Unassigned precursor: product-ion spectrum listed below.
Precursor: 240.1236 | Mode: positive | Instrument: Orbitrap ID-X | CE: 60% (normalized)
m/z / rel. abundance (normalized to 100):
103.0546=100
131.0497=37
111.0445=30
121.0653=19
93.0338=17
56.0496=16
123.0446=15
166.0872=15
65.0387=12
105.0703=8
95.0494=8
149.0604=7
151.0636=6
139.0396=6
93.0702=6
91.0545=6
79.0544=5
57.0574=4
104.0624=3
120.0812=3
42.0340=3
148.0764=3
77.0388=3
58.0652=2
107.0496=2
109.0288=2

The [M+H]+ assignment implies a neutral mass of 240.1236 - 1.0073 = 239.1163 Da.
Mass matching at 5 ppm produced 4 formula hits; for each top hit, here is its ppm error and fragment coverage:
C12H17NO4 +2.4 ppm, 89%
C13H13N5 -3.2 ppm, 50%
C10H19F2NOS +3.3 ppm, 9%
The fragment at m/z 111.0445 argues against C13H13N5, since only C12H17NO4 gives a fit, namely C6H7O2+.
Fragment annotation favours C12H17NO4, with a +2.4 ppm error and RDBE of 5.
Given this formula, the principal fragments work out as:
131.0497 C9H7O+, loss of C3H11NO3
123.0446 C7H7O2+, loss of C5H11NO2
121.0653 C8H9O+, loss of C4H9NO3
111.0445 C6H7O2+, loss of C6H11NO2
103.0546 C8H7+, loss of C4H11NO4
93.0338 C6H5O+, loss of C6H13NO3
56.0496 C3H6N+, loss of C9H12O4
Product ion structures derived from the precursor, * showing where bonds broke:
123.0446 *Cc1ccc(O)c(O)c1
111.0445 *c1ccc(O)c(O)c1
56.0496 *CC(*)(C)N
So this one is Methyldopate, C12H17NO4, with SMILES CCOC(=O)C(C)(N)Cc1ccc(O)c(O)c1.
What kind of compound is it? Phenethylamines
